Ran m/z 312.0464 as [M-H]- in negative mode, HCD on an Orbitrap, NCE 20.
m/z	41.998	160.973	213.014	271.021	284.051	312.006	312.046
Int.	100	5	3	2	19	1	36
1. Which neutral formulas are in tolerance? C12H9F6NO2 (-0.2 ppm), C15H9ClFN5 (+2.0 ppm), C8H11F3N5O3P (-4.7 ppm); 37 CHNOPSFCl formulas within 5 ppm
2. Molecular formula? C12H9F6NO2
3. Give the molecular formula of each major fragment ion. 284.051 C11H8F6NO-, 41.998 CNO-
4. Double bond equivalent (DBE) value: 6
5. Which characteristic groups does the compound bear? carbamate, benzene ring, trifluoromethyl
6. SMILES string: CC1NC(=O)OC1c1cc(C(F)(F)F)cc(C(F)(F)F)c1
